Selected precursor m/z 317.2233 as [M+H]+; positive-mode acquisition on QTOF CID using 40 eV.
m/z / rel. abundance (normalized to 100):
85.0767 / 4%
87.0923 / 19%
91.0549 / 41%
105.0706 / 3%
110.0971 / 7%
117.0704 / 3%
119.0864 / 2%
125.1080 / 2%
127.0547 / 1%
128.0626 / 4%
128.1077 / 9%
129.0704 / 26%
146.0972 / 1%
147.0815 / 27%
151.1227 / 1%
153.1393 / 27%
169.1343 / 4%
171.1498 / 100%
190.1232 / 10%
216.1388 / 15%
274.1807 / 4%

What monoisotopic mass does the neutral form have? 316.2151. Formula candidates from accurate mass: C16H29FN2O3 (-0.6 ppm), C19H28N2O2 (+3.0 ppm), C12H25FN8O (+7.9 ppm); 13 CHNOPSFCl formulas within 10 ppm. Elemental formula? C19H28N2O2. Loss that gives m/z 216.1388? C5H11NO. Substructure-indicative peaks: 91.0549 = benzyl/tropylium. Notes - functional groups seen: amide, alcohol, tertiary amine, benzene ring, piperazine. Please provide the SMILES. O=C(CCCc1ccccc1)N1CCN(C2CCCC2O)CC1.
